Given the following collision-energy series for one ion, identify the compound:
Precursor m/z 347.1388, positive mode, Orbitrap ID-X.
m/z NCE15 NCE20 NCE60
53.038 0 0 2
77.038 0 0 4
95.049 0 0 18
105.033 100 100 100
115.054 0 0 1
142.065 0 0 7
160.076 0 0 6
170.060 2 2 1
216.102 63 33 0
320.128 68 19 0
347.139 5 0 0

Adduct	[M+H]+
Fragments	320.128 C20H18NO3+, 216.102 C13H14NO2+, 105.033 C7H5O+
Formula	C21H18N2O3
Smiles	CCOC(=O)CC1(C#N)c2ccccc2C=CN1C(=O)c1ccccc1
